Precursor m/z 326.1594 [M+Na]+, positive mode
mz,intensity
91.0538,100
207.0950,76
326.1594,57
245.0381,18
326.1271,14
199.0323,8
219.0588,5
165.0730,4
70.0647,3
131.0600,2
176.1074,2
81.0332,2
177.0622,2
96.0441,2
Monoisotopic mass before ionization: 303.1695. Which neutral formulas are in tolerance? C10H24F3N5S (-0.9 ppm), C15H21N5O2 (+2.2 ppm), C13H26N3O3P (-3.3 ppm), C14H26ClN3O2 (-3.9 ppm); 9 CHNOPSFCl formulas within 5 ppm. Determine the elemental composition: C15H21N5O2. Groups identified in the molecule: amide; benzene ring. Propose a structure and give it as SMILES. CCC(C)c1ccc(OCC(=O)Nc2nnn(CC)n2)cc1. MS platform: Orbitrap ID-X. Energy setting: NCE 20/30/60 merged.
